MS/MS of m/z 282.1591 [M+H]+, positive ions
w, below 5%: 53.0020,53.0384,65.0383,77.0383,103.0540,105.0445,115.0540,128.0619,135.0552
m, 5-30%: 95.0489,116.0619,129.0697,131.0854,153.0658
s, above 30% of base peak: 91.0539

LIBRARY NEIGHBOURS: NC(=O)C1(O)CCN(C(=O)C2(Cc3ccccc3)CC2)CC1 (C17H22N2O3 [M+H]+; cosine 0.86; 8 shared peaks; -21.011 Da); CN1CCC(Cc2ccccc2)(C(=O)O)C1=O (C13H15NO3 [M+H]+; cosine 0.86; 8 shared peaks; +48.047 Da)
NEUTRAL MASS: 281.1528
FORMULA: C17H19N3O
FRAGMENTS: 131.0854 C10H11+, 129.0697 C10H9+, 116.0619 C9H8+, 115.0540 C9H7+, 103.0540 C8H7+, 91.0539 C7H7+
DIAGNOSTIC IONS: 91.0539 = benzyl/tropylium, 77.0383 = phenyl
GROUPS: amide; benzene ring; pyrazole
SMILES: O=C(NC(c1ccccc1)C1CC1)c1cc(C2CC2)[nH]n1
INSTRUMENT: Orbitrap ID-X
COLLISION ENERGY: NCE 60
